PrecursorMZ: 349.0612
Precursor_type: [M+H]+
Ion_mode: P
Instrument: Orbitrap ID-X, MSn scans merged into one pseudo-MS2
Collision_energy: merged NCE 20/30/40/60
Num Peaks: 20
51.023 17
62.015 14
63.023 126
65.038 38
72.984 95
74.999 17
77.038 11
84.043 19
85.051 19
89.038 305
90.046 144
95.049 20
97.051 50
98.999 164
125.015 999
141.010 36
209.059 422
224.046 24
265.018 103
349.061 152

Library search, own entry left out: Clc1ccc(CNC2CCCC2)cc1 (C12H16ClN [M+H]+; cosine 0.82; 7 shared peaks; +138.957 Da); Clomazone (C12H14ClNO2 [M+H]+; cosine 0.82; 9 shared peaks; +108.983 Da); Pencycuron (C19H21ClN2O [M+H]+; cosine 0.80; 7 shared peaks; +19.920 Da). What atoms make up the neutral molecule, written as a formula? C16H14Cl2N4O. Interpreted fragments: 209.059 C9H10ClN4+, 125.015 C7H6Cl+, 98.999 C5H4Cl+, 90.046 C7H6+, 89.038 C7H5+. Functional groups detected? benzene ring; aryl chloride. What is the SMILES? Clc1ccc(OCc2ccccc2Cl)c(CNc2ncn[nH]2)c1.
